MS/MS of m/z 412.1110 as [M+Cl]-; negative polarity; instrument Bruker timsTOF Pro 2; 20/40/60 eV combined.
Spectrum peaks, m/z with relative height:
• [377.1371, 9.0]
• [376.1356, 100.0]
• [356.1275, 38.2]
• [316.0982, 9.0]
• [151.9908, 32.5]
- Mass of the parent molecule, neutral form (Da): 377.1419
- Proposed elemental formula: C18H21ClFN5O
- Major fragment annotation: 376.1356 C18H20ClFN5O-; 356.1275 C18H19ClN5O-; 151.9908 C7H3ClNO-
- Compound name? N-(5-chloro-2-fluorophenyl)-2-[3-(4-cyclopropyl-4H-1,2,4-triazol-3-yl)piperidin-1-yl]acetamide
- Which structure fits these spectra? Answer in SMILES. O=C(CN1CCCC(c2nncn2C2CC2)C1)Nc1cc(Cl)ccc1F
